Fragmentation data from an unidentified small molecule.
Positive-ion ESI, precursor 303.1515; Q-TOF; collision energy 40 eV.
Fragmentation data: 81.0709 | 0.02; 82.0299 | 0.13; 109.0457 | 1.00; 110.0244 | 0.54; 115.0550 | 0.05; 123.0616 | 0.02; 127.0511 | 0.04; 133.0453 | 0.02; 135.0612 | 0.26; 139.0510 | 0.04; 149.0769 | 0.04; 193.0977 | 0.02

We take [M+H]+, so the intact neutral weighs 303.1515 - 1.0073 = 302.1442 Da.
For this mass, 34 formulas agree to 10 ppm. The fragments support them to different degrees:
C14H20F2N2O3 +0.1 ppm, 96%
C17H19FN2O2 +3.9 ppm, 99%
C14H23FN2O2S -7.3 ppm, 96%
Given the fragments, C17H19FN2O2 is the most plausible formula (+3.9 ppm; RDBE 9).
Reading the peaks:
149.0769 C10H10F+, loss of C7H10N2O2
139.0510 C6H7N2O2+, loss of C11H13F
135.0612 C9H8F+, loss of C8H12N2O2
127.0511 C5H7N2O2+, loss of C12H13F
110.0244 C5H4NO2+, loss of C12H16FN
109.0457 C7H6F+, loss of C10H14N2O2; fluorobenzyl
Best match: Cc1cc(C(=O)N2CCCCC2Cc2ccc(F)cc2)on1 [C17H19FN2O2]
